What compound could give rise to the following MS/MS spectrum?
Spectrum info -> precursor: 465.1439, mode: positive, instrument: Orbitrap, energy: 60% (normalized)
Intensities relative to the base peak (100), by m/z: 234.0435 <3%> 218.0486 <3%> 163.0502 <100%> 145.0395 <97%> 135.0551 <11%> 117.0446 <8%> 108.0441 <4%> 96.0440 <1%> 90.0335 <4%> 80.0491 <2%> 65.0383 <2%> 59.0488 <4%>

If [M+H]+ is correct, the neutral compound is 465.1439 - 1.0073 = 464.1366 Da.
Mass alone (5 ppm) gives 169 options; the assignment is C23H21ClN6O3, error +0.6 ppm, RDBE 16.
With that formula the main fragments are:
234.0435 C11H9ClN3O+, loss of C12H13N3O2
218.0486 C11H9ClN3+, loss of C12H13N3O3
163.0502 C8H7N2O2+, loss of C15H15ClN4O
145.0395 C8H5N2O+, loss of C15H17ClN4O2
135.0551 C7H7N2O+, loss of C16H15ClN4O2
117.0446 C7H5N2+, loss of C16H17ClN4O3
59.0488 C3H7O+, loss of C20H15ClN6O2
Q: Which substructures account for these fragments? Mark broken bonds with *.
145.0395 *C(=O)c1ncn2ccccc12
117.0446 *c1ncn2ccccc12
59.0488 *CCOC
Conclusion: THPP-1, C23H21ClN6O3, COCCOc1nc(-c2ccc(Cl)nc2)nc2c1CN(C(=O)c1ncn3ccccc13)CC2.
